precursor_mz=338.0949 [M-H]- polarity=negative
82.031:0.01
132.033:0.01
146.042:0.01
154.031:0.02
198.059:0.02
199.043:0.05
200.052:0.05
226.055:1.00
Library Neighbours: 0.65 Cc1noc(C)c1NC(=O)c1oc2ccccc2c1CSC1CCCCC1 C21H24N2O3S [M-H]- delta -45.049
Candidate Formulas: C10H16ClF2N7O2 (-0.1 ppm), C18H14FN3O3 (+0.8 ppm), C13H17F4N3OS (-2.0 ppm), C13H15ClFN7O (+3.3 ppm), C10H21ClF3N3O2S (+7.9 ppm); 74 CHNOPSFCl formulas within 10 ppm
Formula: C18H14FN3O3
Smiles: Fc1ccc(-c2nc3ccc(NC(=O)C4CCC(=O)N4)cc3o2)cc1
Name: N-[2-(4-fluorophenyl)-1,3-benzoxazol-6-yl]-5-oxopyrrolidine-2-carboxamide
Instrument: Bruker timsTOF Pro 2
Collision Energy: 60 eV
Ccs: 196.7
